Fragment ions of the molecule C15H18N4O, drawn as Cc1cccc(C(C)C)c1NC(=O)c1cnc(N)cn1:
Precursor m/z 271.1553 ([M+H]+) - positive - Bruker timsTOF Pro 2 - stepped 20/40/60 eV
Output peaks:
{67.0309(3%) / 94.0413(38%) (C4H4N3+) / 122.0363(100%) (C5H4N3O+) / 158.0976(5%) (C11H12N+) / 229.1094(14%) (C12H13N4O+) / 271.1567(11%) (C15H19N4O+)}
